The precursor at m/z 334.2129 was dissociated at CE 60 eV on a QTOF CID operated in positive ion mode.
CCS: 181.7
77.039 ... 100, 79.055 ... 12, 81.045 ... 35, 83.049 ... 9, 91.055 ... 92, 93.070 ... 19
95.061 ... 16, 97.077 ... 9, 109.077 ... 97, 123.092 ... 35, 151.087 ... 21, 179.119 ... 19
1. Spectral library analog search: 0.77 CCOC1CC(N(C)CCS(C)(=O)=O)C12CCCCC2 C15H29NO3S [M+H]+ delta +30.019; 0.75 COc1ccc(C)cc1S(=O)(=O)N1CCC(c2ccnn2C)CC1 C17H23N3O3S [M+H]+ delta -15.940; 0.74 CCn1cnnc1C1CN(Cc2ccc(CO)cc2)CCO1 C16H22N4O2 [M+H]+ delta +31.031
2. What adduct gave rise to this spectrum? [M+H]+
3. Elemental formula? C18H27N3O3
4. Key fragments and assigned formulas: 179.119 C10H15N2O+; 151.087 C8H11N2O+; 123.092 C7H11N2+; 109.077 C6H9N2+; 93.070 C7H9+; 91.055 C7H7+; 81.045 C4H5N2+; 77.039 C6H5+
5. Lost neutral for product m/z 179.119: C8H13NO2
6. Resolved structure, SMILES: CCn1cc(C2OCCCC2NC(=O)C2CC23CCOCC3)cn1
